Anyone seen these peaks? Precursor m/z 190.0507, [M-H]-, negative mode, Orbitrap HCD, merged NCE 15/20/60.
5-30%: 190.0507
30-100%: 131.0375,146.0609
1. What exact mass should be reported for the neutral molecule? 191.0582
2. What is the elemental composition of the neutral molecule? C10H9NO3
3. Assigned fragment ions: 146.0609 C9H8NO-, 131.0375 C8H5NO-
4. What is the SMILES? COc1c(C(=O)O)[nH]c2ccccc12
